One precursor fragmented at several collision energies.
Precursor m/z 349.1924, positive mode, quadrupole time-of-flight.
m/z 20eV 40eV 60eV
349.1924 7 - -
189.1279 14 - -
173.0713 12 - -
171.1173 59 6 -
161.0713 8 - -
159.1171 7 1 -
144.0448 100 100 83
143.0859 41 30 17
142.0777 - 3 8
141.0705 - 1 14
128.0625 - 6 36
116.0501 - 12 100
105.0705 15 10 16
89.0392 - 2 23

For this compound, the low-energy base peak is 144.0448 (C9H6NO+) and the high-energy base peak is 116.0501 (C8H6N+).
{"adduct": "[M+H]+", "fragments": "189.1279 C13H17O+, 173.0713 C10H9N2O+, 171.1173 C13H15+, 144.0448 C9H6NO+, 143.0859 C11H11+, 141.0705 C11H9+, 128.0625 C10H8+, 116.0501 C8H6N+", "formula": "C22H24N2O2", "smiles": "Cc1ccc(C2OCCCC2CNC(=O)c2ccc(CC#N)cc2)cc1"}
